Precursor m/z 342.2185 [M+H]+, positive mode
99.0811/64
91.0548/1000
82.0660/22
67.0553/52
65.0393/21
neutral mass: 341.2103
candidate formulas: C14H33Cl2N5 (-0.2 ppm), C20H27N3O2 (+2.6 ppm), C15H27F4N3O (+6.4 ppm); 29 CHNOPSFCl formulas within 10 ppm
formula: C20H27N3O2
fragments: 99.0811 C6H11O+; 91.0548 C7H7+; 67.0553 C5H7+
diagnostic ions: 91.0548 = benzyl/tropylium
smiles: COC1(c2noc(C3CCN(Cc4ccccc4)CC3)n2)CCCC1
name: 1-benzyl-4-[3-(1-methoxycyclopentyl)-1,2,4-oxadiazol-5-yl]piperidine
instrument: Bruker timsTOF Pro 2
collision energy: 60 eV
ccs: 178.8
